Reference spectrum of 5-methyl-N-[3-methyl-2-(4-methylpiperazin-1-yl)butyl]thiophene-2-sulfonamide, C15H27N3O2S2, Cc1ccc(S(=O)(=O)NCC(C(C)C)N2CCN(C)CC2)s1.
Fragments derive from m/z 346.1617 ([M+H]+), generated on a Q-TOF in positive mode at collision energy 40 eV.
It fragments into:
strong (>30%): 160.973 [C5H5O2S2+] 101.108 [C5H13N2+]
medium (5-30%): 113.006 162.969 113.108 [C6H13N2+] 70.065 [C4H8N+] 97.011 [C5H5S+]
weak (<5%): 189.999 [C6H8NO2S2+] 112.022 231.059 155.154 [C9H19N2+] 99.092 [C5H11N2+] 85.010 [C4H5S+] 98.084 [C5H10N2+] 346.162 [C15H28N3O2S2+] 203.064
Ion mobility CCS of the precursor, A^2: 178.2
